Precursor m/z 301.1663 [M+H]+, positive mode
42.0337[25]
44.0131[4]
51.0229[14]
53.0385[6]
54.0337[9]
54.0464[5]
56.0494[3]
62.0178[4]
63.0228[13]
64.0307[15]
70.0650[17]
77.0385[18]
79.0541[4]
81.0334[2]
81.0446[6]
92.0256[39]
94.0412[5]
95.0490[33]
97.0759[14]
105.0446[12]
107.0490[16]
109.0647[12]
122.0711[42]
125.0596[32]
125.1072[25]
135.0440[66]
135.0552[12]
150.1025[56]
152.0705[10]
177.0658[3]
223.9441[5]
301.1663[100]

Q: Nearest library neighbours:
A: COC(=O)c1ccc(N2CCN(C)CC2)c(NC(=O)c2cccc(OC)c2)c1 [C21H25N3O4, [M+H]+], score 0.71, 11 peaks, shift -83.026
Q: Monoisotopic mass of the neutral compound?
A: 300.1586
Q: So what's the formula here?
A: C16H20N4O2
Q: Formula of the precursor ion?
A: C16H21N4O2+
Q: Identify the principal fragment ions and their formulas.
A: 150.1025 C8H12N3+; 135.0440 C8H7O2+; 125.1072 C7H13N2+; 122.0711 C6H8N3+; 107.0490 C7H7O+; 95.0490 C6H7O+; 92.0256 C6H4O+; 77.0385 C6H5+
Q: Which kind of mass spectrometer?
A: Orbitrap ID-X, MSn scans merged into one pseudo-MS2
Q: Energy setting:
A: stepped or merged NCE 20/30/40/60
